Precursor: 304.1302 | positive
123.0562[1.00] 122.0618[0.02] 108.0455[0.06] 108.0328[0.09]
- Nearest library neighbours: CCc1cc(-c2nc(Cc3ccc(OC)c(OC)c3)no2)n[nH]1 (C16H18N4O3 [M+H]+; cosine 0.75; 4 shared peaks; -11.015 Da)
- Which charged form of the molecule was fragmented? [M+H]+
- Which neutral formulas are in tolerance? C8H23ClN5O3P (+0.7 ppm), C15H17N3O4 (+3.4 ppm), C11H21F3NO3P (+6.0 ppm), C12H21N3O4S (-7.8 ppm), C16H18FN3S (+7.8 ppm); 37 CHNOPSFCl formulas within 10 ppm
- Give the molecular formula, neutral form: C15H17N3O4
- Which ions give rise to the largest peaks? 123.0562 C6H7N2O+; 108.0455 C6H6NO+; 108.0328 C5H4N2O+
- What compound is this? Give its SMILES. CCc1cc(C(=O)N(C)c2ccc(OCC(=O)O)cc2)n[nH]1
- Instrument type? Bruker timsTOF Pro 2
- Which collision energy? 60 eV
